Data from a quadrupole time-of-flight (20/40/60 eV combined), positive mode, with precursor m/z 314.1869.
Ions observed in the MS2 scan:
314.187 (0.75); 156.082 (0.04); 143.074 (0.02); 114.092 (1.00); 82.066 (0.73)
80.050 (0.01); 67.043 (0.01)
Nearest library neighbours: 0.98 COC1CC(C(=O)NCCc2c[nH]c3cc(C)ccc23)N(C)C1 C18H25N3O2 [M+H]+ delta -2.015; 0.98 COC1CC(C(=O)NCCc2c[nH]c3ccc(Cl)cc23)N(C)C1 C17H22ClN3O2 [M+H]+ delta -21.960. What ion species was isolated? [M+H]+. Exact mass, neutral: 313.1790. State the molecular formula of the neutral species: C18H23N3O2. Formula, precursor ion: C18H24N3O2+. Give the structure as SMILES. COC1CC(C(=O)NCCc2cnc3ccccc3c2)N(C)C1.
